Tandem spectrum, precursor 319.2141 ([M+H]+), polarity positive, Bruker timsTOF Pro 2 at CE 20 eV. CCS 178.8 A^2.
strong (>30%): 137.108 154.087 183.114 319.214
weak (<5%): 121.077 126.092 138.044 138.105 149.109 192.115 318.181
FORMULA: C17H26N4O2
FRAGMENTS: 183.114 C9H15N2O2+; 154.087 C8H12NO2+; 137.108 C8H13N2+
SMILES: Cn1ncc(C2CCC2)c1CNC(=O)N1CCC2CCC(O)C21
